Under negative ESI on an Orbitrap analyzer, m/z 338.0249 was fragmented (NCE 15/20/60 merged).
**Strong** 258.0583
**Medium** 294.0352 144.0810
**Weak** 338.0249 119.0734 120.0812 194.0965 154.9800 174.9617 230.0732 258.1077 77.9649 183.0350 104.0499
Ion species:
[M-H]-
Neutral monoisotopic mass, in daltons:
339.0332
Which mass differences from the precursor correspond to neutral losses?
CO2 (carbon dioxide) to 294.0352
Which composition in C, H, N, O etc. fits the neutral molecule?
C15H14ClNO4S
Q: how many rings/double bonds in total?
9
Resolved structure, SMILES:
Cc1ccc(NS(=O)(=O)c2ccc(Cl)c(C(=O)O)c2)cc1C
